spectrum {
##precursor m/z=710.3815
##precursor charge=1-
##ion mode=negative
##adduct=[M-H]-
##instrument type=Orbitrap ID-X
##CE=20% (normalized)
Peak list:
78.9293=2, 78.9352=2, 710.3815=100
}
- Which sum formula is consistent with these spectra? C31H53N9O10
- Give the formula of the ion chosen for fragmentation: C31H52N9O10-
- What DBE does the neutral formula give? 10
